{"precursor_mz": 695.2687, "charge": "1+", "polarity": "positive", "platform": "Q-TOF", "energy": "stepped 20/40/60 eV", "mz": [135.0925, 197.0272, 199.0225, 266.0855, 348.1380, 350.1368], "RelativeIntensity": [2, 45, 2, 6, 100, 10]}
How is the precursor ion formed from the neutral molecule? [2M+H]+
Molecular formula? C17H21N3O3S
Propose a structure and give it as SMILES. Cc1ccc(S(C)(=O)=O)cc1C(=O)N1CCCC1c1cnn(C)c1
